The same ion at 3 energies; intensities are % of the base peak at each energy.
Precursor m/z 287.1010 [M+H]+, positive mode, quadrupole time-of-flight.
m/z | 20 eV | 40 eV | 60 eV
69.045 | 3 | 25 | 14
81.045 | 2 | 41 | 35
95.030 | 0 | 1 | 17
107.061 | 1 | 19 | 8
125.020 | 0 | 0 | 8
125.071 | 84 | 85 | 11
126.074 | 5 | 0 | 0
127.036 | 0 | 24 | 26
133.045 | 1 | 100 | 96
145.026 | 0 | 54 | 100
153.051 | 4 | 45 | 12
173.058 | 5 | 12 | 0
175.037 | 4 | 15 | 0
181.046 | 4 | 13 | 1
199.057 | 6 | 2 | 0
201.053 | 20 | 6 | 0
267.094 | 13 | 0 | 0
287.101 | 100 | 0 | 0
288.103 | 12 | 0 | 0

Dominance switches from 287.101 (C13H14F3N2O2+) to 145.026 (C7H4F3+) across the collision energy range.
Main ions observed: 267.094 C13H13F2N2O2+, 201.053 C10H8F3O+, 181.046 C10H7F2O+, 175.037 C8H6F3O+, 173.058 C9H8F3+, 153.051 C9H7F2+, 145.026 C7H4F3+, 127.036 C7H5F2+. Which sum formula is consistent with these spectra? C13H13F3N2O2. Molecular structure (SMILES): OC(COc1cccc(C(F)(F)F)c1)Cn1cccn1.
